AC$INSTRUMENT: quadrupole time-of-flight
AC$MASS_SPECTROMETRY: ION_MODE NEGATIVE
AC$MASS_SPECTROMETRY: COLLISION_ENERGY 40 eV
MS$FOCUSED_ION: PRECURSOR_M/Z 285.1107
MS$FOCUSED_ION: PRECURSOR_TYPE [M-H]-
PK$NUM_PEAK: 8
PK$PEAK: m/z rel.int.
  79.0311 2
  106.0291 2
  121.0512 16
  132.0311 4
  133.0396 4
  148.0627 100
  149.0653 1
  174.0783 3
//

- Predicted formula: C13H14N6O2
- What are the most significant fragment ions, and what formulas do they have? 148.0627 C6H6N5-; 133.0396 C7H5N2O-; 132.0311 C5H2N5-; 121.0512 C5H5N4-
- Suggested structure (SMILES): N(CCNC(=O)c1ccco1)c1ncnc2c1cnn2C
